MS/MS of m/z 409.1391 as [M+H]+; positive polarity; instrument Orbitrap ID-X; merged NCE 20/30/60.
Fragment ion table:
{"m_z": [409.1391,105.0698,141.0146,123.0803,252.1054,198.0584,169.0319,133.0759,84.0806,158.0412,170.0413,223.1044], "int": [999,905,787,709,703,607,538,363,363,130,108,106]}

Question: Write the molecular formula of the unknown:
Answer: C20H22F2N2O3S
Question: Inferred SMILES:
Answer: Cc1ccc(C)c(S(=O)(=O)N2CCCC2CNC(=O)c2c(F)cccc2F)c1
